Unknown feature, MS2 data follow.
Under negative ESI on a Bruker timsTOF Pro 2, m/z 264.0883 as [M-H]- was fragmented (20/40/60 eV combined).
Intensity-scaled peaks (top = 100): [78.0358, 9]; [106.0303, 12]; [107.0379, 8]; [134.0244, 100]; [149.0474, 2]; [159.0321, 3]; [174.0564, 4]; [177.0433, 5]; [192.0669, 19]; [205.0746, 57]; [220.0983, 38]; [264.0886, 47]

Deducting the [M-H]- adduct from the precursor gives 264.0883 + 1.0073 = 265.0956 Da.
The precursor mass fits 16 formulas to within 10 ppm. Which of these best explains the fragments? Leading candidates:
C13H15NO5 +2.1 ppm, 94%
C11H17F2NO2S +2.9 ppm, 57%
C8H16ClN5O3 +5.3 ppm, 91%
C11H12FN5O2 -7.3 ppm, 54%
C12H16N3O2P -9.2 ppm, 52%
Assigned: C13H15NO5; ppm error +2.1; rings + double bonds 7.
Interpreting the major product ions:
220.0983 C12H14NO3-, loss of carbon dioxide (CO2)
205.0746 C11H11NO3-, loss of C2H3O2
192.0669 C10H10NO3-, loss of C3H4O2
134.0244 C7H4NO2-, loss of C6H10O3
107.0379 C6H5NO-, loss of C7H9O4
106.0303 C6H4NO-, loss of C7H10O4
78.0358 C5H4N-, loss of C8H10O5
Answer: 5-methoxy-2-[(2S)-oxolane-2-amido]benzoic acid; C13H15NO5; COc1ccc(NC(=O)C2CCCO2)c(C(=O)O)c1
